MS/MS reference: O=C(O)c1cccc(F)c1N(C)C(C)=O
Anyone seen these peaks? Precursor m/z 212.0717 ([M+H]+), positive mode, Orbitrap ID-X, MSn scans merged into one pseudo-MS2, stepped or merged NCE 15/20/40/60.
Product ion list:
m/z rel_int
51.0229 0.229
77.0385 0.352
95.0491 0.219
96.0369 0.181
124.0556 0.898
152.0506 1.000
170.0611 0.279
194.0611 0.301
